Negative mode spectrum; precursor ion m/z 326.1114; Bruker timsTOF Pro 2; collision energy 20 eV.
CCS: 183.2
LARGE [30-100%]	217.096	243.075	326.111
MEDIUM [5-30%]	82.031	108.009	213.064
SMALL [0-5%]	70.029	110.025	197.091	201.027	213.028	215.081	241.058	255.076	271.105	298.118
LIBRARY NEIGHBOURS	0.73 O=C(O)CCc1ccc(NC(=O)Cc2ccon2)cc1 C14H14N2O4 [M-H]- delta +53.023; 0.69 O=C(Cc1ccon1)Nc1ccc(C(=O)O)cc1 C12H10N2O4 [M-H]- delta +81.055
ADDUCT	[M-H]-
FORMULA	C15H16F3N3O2
GROUPS	amide, aniline nitrogen, benzene ring, trifluoromethyl
NAME	2-(1,2-oxazol-3-yl)-N-[2-(propylamino)-5-(trifluoromethyl)phenyl]acetamide
SMILES	CCCNc1ccc(C(F)(F)F)cc1NC(=O)Cc1ccon1
